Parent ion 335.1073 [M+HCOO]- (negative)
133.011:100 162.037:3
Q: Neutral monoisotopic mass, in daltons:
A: 290.1089
Q: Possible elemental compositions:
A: C15H18N2O2S (+0.7 ppm), C15H15FN2O3 (+8.4 ppm), C11H14N8S (+9.9 ppm); 38 CHNOPSFCl formulas within 10 ppm
Q: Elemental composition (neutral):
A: C15H18N2O2S
Q: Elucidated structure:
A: O=C(NCc1cc2ccccc2s1)NC1(CCO)CC1
Q: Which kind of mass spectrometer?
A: Bruker timsTOF Pro 2
Q: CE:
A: 60 eV
Q: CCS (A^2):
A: 182.7
